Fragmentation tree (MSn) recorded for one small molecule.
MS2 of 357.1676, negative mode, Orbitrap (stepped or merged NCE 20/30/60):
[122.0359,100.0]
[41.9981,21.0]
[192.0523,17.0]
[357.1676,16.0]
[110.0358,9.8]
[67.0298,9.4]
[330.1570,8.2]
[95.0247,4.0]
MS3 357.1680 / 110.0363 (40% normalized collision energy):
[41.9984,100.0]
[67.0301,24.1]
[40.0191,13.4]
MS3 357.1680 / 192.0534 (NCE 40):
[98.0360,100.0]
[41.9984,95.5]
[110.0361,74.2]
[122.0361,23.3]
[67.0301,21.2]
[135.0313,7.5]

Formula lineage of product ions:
C17H21N6O3-, minus C10H15NO gives C7H6N5O2-
Adduct: [M-H]-
Formula: C17H22N6O3
Smiles: O=C(Cn1ncn2nccc2c1=O)NC1CC(=O)N(C2CCCCC2)C1
